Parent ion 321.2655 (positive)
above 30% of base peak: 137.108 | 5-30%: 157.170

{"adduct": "[M+H]+", "candidate_formulas": "C15H33FN4O2 (-1.7 ppm), C18H32N4O (+1.9 ppm), C17H37ClN2O (-3.8 ppm), C17H36O5 (+6.1 ppm); 7 CHNOPSFCl formulas within 10 ppm", "formula": "C18H32N4O", "groups": "amide, tertiary amine, piperazine, pyrazole", "smiles": "Cc1nn(C)c(C)c1C(C)C(=O)N1CCN(CCC(C)C)CC1", "name": "1-[4-(3-methylbutyl)piperazin-1-yl]-2-(1,3,5-trimethyl-1H-pyrazol-4-yl)propan-1-one", "instrument": "Bruker timsTOF Pro 2", "collision_energy": "40 eV", "ccs": "178.7"}
